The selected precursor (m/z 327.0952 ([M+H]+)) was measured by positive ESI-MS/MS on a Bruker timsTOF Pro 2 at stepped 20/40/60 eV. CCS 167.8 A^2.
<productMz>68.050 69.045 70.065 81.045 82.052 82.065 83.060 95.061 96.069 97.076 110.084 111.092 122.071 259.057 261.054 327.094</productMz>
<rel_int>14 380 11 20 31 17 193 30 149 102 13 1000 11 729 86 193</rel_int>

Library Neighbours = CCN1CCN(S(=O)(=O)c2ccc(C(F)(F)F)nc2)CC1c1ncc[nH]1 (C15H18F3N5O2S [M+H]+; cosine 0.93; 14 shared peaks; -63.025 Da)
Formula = C13H18N4O2S2
Smiles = CCN1CCN(S(=O)(=O)c2cccs2)CC1c1ncc[nH]1
